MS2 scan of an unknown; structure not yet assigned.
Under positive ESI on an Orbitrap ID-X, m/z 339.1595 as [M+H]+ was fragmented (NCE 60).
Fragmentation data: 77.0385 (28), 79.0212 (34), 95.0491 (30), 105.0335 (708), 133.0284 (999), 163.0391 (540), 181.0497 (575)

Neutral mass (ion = [M+H]+): 339.1595 - 1.0073 = 338.1522 Da.
Tolerance 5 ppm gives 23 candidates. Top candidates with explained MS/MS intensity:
C14H22N6O2S -0.8 ppm, 62%
C21H22O4 +1.2 ppm, 99%
C19H24F2OS +1.9 ppm, 66%
C18H23FO5 -2.2 ppm, 99%
C15H23N4O3P +4.3 ppm, 79%
Fragment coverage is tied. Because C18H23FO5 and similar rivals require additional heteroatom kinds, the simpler C21H22O4 is chosen (+1.2 ppm; RDBE 11).
Key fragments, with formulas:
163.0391 C9H7O3+, loss of C12H16O
133.0284 C8H5O2+, loss of C13H18O2
105.0335 C7H5O+, loss of C14H18O3; benzoyl
95.0491 C6H7O+, loss of C15H16O3
NPClassifier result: Shikimates and Phenylpropanoids / Flavonoids
What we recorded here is 4-Hydroxyderricin, with formula C21H22O4 and SMILES COc1ccc(C(=O)C=Cc2ccc(O)cc2)c(O)c1CC=C(C)C.
